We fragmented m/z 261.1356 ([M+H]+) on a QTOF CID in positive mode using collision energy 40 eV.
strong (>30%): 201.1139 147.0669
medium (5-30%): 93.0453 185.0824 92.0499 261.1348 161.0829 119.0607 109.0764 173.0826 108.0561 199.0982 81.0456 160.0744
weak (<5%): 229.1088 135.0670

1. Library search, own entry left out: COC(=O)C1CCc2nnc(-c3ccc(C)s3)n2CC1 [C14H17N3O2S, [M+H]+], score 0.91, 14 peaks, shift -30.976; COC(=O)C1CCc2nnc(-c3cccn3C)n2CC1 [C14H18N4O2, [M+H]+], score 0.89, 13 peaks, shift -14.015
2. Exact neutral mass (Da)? 260.1273
3. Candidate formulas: C11H21N2O3P (-2.5 ppm), C12H21ClN2O2 (-3.2 ppm), C13H16N4O2 (+3.8 ppm), C10H20ClF3N2 (+6.2 ppm), C12H20O6 (+9.0 ppm); 12 CHNOPSFCl formulas within 10 ppm
4. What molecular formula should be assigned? C13H16N4O2
5. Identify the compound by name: methyl 3-(1H-pyrrol-2-yl)-5H,6H,7H,8H,9H-[1,2,4]triazolo[4,3-a]azepine-7-carboxylate
6. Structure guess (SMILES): COC(=O)C1CCc2nnc(-c3ccc[nH]3)n2CC1
